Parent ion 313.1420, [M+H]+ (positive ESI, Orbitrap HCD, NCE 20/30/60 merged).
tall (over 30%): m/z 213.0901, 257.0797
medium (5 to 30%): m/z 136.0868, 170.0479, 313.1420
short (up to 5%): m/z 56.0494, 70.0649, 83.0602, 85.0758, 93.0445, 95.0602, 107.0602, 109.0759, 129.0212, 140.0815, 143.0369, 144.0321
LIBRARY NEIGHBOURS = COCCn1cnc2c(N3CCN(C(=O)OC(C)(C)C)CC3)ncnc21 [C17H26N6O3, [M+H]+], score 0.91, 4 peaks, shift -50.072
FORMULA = C14H21ClN4O2
FRAGMENTS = 257.0797 C10H14ClN4O2+, 213.0901 C9H14ClN4+, 170.0479 C7H9ClN3+, 136.0868 C7H10N3+, 129.0212 C5H6ClN2+
NEUTRAL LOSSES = C4H8 (butene) to 257.0797; C5H8O2 (a Boc group, as isobutene + CO2) to 213.0901
SMILES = Cc1nc(Cl)cc(N2CCN(C(=O)OC(C)(C)C)CC2)n1
